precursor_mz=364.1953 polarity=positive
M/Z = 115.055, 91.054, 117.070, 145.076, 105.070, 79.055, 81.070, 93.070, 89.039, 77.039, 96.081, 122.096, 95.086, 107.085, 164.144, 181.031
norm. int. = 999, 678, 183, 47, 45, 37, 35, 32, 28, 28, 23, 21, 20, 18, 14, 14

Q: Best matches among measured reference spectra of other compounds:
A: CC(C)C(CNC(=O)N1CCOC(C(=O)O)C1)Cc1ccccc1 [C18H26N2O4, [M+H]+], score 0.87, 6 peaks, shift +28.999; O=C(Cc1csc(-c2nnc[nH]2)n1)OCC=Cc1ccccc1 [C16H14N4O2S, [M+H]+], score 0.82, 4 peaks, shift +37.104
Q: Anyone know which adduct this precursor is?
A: [M+H]+
Q: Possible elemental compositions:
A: C16H28F2N3O2P (-1.9 ppm), C20H29NO3S (+3.3 ppm), C21H22FN5 (+5.8 ppm), C11H28F2N5O4P (+9.2 ppm), C17H31Cl2N3O (+9.9 ppm); 38 CHNOPSFCl formulas within 10 ppm
Q: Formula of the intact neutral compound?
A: C20H29NO3S
Q: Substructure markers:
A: 91.054 = benzyl/tropylium, 77.039 = phenyl
Q: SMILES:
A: CC1CCC(O)C(C2CCCN2S(=O)(=O)c2ccc(C3CC3)cc2)C1
Q: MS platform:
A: Bruker timsTOF Pro 2
Q: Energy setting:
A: 60 eV
Q: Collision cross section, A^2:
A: 186.2
